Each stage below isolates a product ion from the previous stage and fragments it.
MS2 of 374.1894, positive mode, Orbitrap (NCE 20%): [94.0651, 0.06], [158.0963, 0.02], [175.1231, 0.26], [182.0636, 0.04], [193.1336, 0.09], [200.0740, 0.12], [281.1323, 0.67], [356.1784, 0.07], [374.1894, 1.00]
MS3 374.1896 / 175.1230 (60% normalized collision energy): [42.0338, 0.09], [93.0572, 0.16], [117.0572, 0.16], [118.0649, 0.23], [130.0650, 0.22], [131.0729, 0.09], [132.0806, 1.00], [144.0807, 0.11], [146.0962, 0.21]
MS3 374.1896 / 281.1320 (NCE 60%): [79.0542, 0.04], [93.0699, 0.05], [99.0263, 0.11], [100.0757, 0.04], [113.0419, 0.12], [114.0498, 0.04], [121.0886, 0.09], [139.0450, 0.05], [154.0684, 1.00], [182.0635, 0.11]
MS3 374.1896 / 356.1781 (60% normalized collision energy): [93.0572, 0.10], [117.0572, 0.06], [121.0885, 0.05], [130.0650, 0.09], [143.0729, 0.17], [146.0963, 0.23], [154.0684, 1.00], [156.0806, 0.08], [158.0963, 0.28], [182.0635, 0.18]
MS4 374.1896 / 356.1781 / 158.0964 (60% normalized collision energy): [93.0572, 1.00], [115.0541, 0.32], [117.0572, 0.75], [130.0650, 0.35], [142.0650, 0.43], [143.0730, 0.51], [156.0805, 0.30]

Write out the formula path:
C20H28N3O2S+, minus C9H13NO2S gives C11H15N2+
C20H28N3O2S+, minus C6H7N gives C14H21N2O2S+
C20H28N3O2S+, minus H2O gives C20H26N3OS+, minus C9H14N2OS gives C11H12N+
How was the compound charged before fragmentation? [M+H]+
What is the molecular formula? C20H27N3O2S
Proposed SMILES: Cc1sc(CC(=O)N2CCC(O)(Cc3ccncc3)CC2)nc1C(C)C
